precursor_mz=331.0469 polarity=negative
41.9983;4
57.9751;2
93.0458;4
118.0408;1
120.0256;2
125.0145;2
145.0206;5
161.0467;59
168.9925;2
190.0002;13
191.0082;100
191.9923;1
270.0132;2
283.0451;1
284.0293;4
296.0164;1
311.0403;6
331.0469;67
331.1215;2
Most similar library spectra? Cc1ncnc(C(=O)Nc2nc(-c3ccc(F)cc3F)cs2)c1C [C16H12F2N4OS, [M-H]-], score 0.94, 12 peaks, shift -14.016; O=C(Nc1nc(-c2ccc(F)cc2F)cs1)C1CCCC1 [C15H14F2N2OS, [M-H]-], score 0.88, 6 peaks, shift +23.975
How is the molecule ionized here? [M-H]-
What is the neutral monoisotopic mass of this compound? 332.0543
Possible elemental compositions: C8H18FN4O3PS2 (-0.1 ppm), C15H10F2N4OS (-0.5 ppm), C11H9N8O3P (+2.0 ppm); 54 CHNOPSFCl formulas within 5 ppm
Provide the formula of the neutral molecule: C15H10F2N4OS
Characteristic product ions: 41.9983 = cyanate
Output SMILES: Cc1cncc(C(=O)Nc2nc(-c3ccc(F)cc3F)cs2)n1
Which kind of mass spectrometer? Orbitrap ID-X, MSn scans merged into one pseudo-MS2
Energy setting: merged NCE 20/40/45/60
